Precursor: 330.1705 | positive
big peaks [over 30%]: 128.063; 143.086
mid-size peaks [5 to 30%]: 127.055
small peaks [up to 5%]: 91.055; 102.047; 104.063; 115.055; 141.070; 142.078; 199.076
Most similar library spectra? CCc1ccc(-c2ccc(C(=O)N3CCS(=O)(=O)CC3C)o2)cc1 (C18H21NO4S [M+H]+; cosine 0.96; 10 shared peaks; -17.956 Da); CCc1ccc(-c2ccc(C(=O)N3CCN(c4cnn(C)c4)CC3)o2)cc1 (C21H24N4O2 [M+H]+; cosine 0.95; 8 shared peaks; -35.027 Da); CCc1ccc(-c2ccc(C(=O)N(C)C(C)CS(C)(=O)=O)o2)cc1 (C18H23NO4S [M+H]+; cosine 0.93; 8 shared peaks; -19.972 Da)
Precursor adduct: [M+H]+
Neutral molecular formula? C19H23NO4
What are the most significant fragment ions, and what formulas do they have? 143.086 C11H11+, 128.063 C10H8+, 127.055 C10H7+
What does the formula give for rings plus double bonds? 9
Structure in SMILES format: C1(CO)CC(OC)CN1C(=O)c1ccc(-c2ccc(CC)cc2)o1
Instrument: Bruker timsTOF Pro 2
Collision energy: 60 eV
Collision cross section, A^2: 182.8
